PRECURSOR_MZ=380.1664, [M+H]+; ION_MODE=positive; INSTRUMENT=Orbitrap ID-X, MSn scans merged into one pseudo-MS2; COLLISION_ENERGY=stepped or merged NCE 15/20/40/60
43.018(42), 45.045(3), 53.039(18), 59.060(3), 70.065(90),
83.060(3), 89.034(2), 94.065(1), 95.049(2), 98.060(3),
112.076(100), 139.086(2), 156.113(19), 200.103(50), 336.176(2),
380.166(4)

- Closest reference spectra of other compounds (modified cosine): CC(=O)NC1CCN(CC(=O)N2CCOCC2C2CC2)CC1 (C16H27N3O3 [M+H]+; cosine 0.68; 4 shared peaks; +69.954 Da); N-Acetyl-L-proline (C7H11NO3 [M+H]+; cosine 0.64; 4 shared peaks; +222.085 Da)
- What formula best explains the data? C14H25N3O9
- Formula, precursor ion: C14H26N3O9+
- Annotation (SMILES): C1(OC2OC(C)C(N=C(N)C(=O)O)CC2N)C(O)C(O)C(O)C(O)C1O
- Identify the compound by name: Kasuminl
- Genus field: Streptomyces
